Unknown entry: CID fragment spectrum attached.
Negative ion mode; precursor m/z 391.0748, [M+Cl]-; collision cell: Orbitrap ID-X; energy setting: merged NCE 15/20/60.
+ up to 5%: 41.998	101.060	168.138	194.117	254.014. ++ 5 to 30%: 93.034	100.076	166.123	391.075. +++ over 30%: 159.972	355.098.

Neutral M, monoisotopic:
356.1058
Proposed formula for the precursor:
C17H22Cl3N2O2-
Major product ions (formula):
355.098 C17H21Cl2N2O2-; 159.972 C6H4Cl2N-; 100.076 C5H10NO-
Which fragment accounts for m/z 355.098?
C17H21Cl2N2O2-
Neutral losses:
ClH (hydrogen chloride) to 355.098
Formula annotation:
C17H22Cl2N2O2
Calculate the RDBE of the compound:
7
Groups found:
amide, benzene ring, piperidine, aryl chloride
Identify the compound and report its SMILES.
CC(C)(C)C(=O)N1CCC(C(=O)Nc2ccc(Cl)c(Cl)c2)CC1
